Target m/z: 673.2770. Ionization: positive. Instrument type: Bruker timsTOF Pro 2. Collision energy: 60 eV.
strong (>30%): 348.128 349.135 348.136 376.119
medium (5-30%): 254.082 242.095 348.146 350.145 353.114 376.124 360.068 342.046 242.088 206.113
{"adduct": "[2M+Na]+", "formula": "C18H19N3O3", "precursor_ion": "C36H38N6NaO6+", "rdbe": "11", "name": "N-[5-(morpholin-4-yl)pyridin-2-yl]-2,3-dihydro-1-benzofuran-2-carboxamide", "smiles": "O=C(Nc1ccc(N2CCOCC2)cn1)C1Cc2ccccc2O1"}
